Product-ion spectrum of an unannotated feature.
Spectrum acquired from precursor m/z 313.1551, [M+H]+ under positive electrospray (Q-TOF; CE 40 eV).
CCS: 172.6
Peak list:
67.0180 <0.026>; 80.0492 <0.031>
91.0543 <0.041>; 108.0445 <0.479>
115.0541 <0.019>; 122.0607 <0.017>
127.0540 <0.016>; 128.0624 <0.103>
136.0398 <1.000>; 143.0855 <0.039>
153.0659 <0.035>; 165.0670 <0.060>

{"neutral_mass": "312.1474", "fragments": "136.0398 C7H6NO2+, 128.0624 C10H8+, 108.0445 C6H6NO+", "formula": "C18H20N2O3", "smiles": "Cc1cc(C(=O)NCC2CCOC2c2ccccc2)cc(O)n1"}
